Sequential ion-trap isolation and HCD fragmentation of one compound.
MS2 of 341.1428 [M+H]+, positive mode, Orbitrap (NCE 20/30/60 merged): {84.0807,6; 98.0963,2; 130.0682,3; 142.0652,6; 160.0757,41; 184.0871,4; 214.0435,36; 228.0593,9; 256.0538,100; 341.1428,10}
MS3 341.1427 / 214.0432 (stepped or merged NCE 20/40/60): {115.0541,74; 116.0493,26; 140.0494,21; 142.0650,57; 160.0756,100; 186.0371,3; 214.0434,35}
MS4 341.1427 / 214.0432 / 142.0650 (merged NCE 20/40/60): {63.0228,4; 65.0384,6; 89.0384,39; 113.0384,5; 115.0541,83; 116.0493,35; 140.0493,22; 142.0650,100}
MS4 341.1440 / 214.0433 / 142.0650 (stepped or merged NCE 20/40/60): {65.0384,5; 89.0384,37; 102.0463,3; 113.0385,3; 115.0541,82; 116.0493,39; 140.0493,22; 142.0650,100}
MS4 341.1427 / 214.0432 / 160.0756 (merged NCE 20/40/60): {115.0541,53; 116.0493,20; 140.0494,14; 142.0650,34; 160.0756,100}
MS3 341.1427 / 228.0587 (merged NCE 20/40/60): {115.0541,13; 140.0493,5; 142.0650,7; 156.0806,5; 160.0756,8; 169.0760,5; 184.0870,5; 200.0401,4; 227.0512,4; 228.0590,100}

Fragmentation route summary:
C18H21N4OS+, minus C7H13NO gives C11H8N3S+
C18H21N4OS+, minus C6H11NO gives C12H10N3S+
formula: C18H20N4OS
smiles: Cc1cc2nnc(SCC(=O)N3CCCCC3)n2c2ccccc12
